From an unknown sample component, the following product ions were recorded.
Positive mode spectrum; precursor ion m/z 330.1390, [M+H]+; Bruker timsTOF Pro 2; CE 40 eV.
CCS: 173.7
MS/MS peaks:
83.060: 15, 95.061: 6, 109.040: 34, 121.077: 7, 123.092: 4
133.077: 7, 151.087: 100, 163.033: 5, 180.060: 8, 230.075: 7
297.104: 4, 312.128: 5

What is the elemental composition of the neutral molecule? C16H19N5OS. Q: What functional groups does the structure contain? aniline nitrogen; thiophene; imidazole; pyrimidine. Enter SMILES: Cc1nc(NC2CCOC2c2nccn2C)c2c(C)csc2n1.
